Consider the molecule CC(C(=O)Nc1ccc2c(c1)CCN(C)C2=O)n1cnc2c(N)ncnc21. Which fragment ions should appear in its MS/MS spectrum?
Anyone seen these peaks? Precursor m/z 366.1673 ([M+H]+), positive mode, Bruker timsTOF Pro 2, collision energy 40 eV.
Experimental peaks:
- 135.0666 / 2
- 136.0622 / 35 C5H6N5+
- 145.0515 / 6 C7H5N4+
- 146.0964 / 3 C10H12N+
- 162.0781 / 100 C7H8N5+
- 174.0920 / 3 C11H12NO+
- 177.1024 / 5 C10H13N2O+
- 203.1184 / 13 C12H15N2O+
- 366.1668 / 3 C18H20N7O2+
